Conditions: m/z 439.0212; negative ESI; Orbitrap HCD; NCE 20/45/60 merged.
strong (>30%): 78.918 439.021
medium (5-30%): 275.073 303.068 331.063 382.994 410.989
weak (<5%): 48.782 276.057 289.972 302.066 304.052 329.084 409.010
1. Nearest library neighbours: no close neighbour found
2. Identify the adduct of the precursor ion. [M-H]-
3. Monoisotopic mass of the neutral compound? 440.0284
4. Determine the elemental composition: C20H14BrFN4O2
5. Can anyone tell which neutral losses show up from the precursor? C2H4 (ethylene) to 410.989; CH2O (formaldehyde) to 409.010
6. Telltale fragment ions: 78.918 = bromide
7. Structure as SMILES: Fc1ccc(-c2nc3cnc(Br)cn3c2Nc2ccc3c(c2)OCCO3)cc1
8. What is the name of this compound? 6-bromo-N-(2,3-dihydro-1,4-benzodioxin-6-yl)-2-(4-fluorophenyl)imidazo[1,2-a]pyrazin-3-amine
